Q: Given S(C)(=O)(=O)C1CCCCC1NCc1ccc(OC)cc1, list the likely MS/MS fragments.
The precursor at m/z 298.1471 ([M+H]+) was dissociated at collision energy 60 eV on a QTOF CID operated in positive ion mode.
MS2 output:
121.065/1.00 <C8H9O+>
77.039/0.20 <C6H5+>
91.055/0.19 <C7H7+>
78.047/0.16 <C6H6+>
106.042/0.06 <C7H6O+>
Ion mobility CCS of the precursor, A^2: 168.7
